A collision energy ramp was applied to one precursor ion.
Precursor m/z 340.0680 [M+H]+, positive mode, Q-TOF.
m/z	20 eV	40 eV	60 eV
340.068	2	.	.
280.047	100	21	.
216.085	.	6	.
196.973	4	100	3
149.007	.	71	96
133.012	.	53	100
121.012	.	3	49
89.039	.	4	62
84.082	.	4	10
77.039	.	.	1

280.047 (C13H14NO2S2+) is most intense at low collision energy but is overtaken by 133.012 (C8H5S+) at high collision energy.
Question: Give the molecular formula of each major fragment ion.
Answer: 280.047 C13H14NO2S2+; 196.973 C8H5O2S2+; 133.012 C8H5S+; 89.039 C7H5+; 84.082 C5H10N+
Question: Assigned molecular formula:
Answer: C15H17NO4S2
Question: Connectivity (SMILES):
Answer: O=C(O)CC1CCCCN1S(=O)(=O)c1csc2ccccc12
